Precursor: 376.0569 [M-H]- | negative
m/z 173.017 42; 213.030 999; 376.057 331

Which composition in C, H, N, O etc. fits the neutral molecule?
C17H13F2N3O3S
Annotate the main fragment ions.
213.030 C9H7F2N2S-
Connectivity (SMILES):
Cc1cc(C(F)F)nc2sc(C(=O)Nc3ccc4c(c3)OCO4)c(N)c12
Instrument:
Orbitrap ID-X
Which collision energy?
NCE 20%
